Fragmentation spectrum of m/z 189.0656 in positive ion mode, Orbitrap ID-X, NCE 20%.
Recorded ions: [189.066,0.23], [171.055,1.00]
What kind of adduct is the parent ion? [M+H]+. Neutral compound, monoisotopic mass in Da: 188.0586. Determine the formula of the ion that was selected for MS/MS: C10H9N2O2+. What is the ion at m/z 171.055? C10H7N2O+. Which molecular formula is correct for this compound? C10H8N2O2. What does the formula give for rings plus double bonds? 8. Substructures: carboxylic acid; benzene ring; imidazole. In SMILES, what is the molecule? O=C(O)c1ccccc1-c1ncc[nH]1. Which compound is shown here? 2-(1H-imidazol-2-yl)benzoic acid.
